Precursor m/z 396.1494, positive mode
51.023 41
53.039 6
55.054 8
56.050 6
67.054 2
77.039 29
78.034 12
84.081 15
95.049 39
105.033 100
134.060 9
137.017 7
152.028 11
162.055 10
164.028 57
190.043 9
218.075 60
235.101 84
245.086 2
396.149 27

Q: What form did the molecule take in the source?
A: [M+H]+
Q: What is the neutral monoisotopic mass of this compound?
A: 395.1416
Q: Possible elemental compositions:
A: C20H21N5O2S (+1.3 ppm), C15H25NO11 (-1.6 ppm), C12H25N7O4S2 (+3.0 ppm); 65 CHNOPSFCl formulas within 5 ppm
Q: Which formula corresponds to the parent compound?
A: C20H21N5O2S
Q: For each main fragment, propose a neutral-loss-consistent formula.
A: 235.101 C11H15N4S+; 218.075 C11H12N3S+; 105.033 C7H5O+
Q: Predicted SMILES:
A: C1CN(c2nc3cccnc3s2)CCC1NC(=O)CNC(=O)c1ccccc1
Q: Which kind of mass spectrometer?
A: Orbitrap ID-X, MSn scans merged into one pseudo-MS2
Q: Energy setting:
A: merged NCE 20/30/40/60
